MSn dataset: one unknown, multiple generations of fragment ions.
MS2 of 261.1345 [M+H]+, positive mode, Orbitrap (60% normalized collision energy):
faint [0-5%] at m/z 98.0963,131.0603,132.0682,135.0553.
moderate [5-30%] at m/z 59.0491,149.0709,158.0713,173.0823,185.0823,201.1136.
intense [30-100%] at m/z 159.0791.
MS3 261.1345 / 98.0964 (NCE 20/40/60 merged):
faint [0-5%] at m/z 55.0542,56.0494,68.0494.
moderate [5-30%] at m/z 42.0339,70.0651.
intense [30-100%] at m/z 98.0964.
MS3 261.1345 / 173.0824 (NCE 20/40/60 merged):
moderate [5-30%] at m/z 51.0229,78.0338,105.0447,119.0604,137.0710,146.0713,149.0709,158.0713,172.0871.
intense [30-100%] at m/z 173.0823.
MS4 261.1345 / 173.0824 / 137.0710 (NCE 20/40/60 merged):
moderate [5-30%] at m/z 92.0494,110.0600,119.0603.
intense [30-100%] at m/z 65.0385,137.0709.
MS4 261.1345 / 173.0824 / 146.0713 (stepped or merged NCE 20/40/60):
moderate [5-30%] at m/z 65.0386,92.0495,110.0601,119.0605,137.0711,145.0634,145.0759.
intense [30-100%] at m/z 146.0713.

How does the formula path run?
C13H17N4O2+, minus C4H8O2 gives C9H9N4+, minus CHN gives C8H8N3+
Question: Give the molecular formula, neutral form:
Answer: C13H16N4O2
Question: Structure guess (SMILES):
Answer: COC(C)C(=O)NCc1ccnc(-n2ccnc2)c1
